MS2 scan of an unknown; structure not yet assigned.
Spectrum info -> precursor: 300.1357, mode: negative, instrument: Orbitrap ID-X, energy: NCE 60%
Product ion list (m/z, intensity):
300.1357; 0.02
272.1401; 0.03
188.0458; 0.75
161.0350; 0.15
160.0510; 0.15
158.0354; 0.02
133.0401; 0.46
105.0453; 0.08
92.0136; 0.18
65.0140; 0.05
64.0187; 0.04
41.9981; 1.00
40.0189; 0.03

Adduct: [M-H]-
Neutral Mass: 301.1426
Precursor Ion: C16H18N3O3-
Fragments: 188.0458 C9H6N3O2-; 161.0350 C8H5N2O2-; 160.0510 C8H6N3O-; 133.0401 C7H5N2O-; 41.9981 CNO-
Diagnostic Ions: 41.9981 = cyanate
Formula: C16H19N3O3
Rdbe: 9
Groups: amide; furan; pyrazole
Smiles: O=C(c1cc(-c2ccoc2)n[nH]1)N1CC(C2CCOCC2)C1
